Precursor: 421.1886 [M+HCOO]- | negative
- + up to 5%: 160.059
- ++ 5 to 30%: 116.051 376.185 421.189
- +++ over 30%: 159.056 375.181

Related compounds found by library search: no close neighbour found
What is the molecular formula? C22H24N4O2
Elemental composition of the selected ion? C23H25N4O4-
Write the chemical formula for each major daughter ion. 375.181 C22H23N4O2-, 159.056 C9H7N2O-, 116.051 C8H6N-
Which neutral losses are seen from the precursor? CH2O2 (formic acid from the adduct) to 375.181
Which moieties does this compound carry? amide; benzene ring; pyridine; indole
Which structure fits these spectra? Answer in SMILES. NC(=O)c1cn(CC(=O)N2CCCCCC2c2ccncc2)c2ccccc12
Which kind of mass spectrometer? Bruker timsTOF Pro 2
Collision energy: 20/40/60 eV combined
Collision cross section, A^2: 188.6
